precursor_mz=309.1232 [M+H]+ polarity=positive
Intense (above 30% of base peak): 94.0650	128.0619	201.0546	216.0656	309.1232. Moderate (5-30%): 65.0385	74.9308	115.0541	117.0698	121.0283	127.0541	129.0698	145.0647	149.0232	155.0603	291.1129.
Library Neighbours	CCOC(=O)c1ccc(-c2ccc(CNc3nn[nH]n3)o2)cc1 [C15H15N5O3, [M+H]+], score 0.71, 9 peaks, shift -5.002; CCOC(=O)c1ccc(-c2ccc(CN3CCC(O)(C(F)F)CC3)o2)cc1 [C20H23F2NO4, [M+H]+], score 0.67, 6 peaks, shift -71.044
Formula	C18H16N2O3
Precursor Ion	C18H17N2O3+
Smiles	O=C(O)c1cccc(-c2ccc(CNCc3cccnc3)o2)c1
Instrument	Orbitrap ID-X, MSn scans merged into one pseudo-MS2
Collision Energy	merged NCE 15/20/40/60
